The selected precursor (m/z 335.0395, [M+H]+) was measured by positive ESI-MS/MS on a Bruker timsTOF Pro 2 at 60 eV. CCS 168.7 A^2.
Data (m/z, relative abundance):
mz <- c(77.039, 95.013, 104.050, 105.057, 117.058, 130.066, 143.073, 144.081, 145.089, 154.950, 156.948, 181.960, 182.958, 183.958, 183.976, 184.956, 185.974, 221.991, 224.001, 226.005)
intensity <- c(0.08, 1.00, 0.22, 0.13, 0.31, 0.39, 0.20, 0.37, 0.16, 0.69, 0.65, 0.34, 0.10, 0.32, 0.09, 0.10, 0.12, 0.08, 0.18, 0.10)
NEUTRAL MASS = 334.0317
PRECURSOR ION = C15H16BrN2O2+
FRAGMENTS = 154.950 C6H4Br+; 130.066 C9H8N+; 95.013 C5H3O2+
DIAGNOSTIC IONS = 77.039 = phenyl
FORMULA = C15H15BrN2O2
RDBE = 9
GROUPS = amide, aniline nitrogen, benzene ring, pyrrolidine, furan, aryl bromide
SMILES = O=C(NC1CCN(c2ccc(Br)cc2)C1)c1ccco1
